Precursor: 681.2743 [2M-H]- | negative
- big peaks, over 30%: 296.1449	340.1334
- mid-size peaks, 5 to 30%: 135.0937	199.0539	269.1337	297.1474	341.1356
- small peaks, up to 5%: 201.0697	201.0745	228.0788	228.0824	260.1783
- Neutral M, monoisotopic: 341.1409
- Suggest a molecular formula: C15H23N3O4S
- formula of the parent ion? C30H45N6O8S2-
- SMILES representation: C1CCC(CC(=O)O)CN1S(=O)(=O)c1cnn(C2CCCC2)c1
- Name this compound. 2-{1-[(1-cyclopentyl-1H-pyrazol-4-yl)sulfonyl]piperidin-3-yl}acetic acid
- Which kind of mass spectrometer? Bruker timsTOF Pro 2
- Which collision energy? 60 eV
- CCS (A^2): 246.8
